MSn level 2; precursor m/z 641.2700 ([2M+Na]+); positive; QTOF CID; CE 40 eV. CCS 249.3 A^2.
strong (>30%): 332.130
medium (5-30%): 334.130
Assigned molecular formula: C16H23NO3S. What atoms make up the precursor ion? C32H46N2NaO6S2+.
